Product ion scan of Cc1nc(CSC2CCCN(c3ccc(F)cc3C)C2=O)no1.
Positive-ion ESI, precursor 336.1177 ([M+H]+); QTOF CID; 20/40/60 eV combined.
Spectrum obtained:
strong (>30%): 99.056 [C4H7N2O+] 176.088 [C11H11FN+] 206.098 [C12H13FNO+] 207.105 [C12H14FNO+] 210.075 [C11H13FNS+] 238.070 [C12H13FNOS+] 336.118 [C16H19FN3O2S+]
medium (5-30%): 85.011 [C4H5S+] 109.046 [C7H6F+] 136.057 [C8H7FN+] 138.072 [C8H9FN+] 178.103 [C11H13FN+]
